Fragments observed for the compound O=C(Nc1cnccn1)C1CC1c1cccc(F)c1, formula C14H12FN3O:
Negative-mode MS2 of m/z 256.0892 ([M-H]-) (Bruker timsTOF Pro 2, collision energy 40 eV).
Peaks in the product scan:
94.042 100
135.060 44
133.046 18 C9H6F-
134.037 12 C6H4N3O-
161.039 10
133.042 10 C7H5N2O-
161.043 3 C10H6FO-
95.026 3
